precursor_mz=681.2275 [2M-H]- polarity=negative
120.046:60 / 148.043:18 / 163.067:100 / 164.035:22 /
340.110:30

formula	C18H16FN3O3
fragments	164.035 C8H6NO3-; 163.067 C9H8FN2-; 120.046 C7H6NO-
smiles	c12nc(CCNC(=O)c3cccc(C(=O)O)c3)n(C)c1cccc2F
instrument	Bruker timsTOF Pro 2
collision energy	60 eV
ccs	241.1
